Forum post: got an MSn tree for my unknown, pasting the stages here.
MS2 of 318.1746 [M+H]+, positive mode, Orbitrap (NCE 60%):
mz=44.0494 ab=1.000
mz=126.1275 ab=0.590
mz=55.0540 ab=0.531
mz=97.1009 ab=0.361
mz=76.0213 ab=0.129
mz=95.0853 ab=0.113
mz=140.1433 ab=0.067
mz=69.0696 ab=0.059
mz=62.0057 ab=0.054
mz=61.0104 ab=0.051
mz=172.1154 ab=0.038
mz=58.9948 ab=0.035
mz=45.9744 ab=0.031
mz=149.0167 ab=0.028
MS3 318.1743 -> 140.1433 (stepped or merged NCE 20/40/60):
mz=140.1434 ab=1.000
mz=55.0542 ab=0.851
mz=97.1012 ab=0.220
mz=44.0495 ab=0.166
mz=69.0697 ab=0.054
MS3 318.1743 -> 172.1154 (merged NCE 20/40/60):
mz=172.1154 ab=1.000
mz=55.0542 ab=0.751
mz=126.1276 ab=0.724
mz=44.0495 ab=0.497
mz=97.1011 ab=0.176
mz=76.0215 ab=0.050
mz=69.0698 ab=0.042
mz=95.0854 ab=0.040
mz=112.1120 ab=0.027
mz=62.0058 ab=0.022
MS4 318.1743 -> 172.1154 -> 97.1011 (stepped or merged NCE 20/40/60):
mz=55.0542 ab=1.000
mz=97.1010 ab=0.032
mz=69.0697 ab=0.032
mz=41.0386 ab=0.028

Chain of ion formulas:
C16H24N5S+ -(C7H6N4S)-> C9H18N+
C16H24N5S+ -(C7H6N4)-> C9H18NS+ -(C2H5NS)-> C7H13+
{"formula": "C16H23N5S", "smiles": "c1ccc(-n2nnnc2SCCNCC2CCCCC2)cc1"}
